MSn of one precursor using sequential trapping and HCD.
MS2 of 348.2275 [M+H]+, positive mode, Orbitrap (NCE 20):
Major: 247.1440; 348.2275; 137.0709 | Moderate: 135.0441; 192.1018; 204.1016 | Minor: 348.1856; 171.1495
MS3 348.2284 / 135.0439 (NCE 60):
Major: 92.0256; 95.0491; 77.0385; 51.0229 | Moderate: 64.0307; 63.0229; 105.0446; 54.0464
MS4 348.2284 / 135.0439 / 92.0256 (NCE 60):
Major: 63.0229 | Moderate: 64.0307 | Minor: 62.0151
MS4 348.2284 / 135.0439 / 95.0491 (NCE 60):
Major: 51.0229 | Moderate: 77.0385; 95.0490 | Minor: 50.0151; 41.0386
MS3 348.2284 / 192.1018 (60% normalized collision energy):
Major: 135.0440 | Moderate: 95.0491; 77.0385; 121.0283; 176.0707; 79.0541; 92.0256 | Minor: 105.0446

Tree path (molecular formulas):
C19H30N3O3+, minus C11H23N3O gives C8H7O2+, minus C2H3O gives C6H4O+
C19H30N3O3+, minus C11H23N3O gives C8H7O2+, minus C2O gives C6H7O+
C19H30N3O3+, minus C8H16N2O gives C11H14NO2+
- Molecular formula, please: C19H29N3O3
- Proposed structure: CCN(CC)C(=O)CN1CCCN(C(=O)c2ccccc2OC)CC1
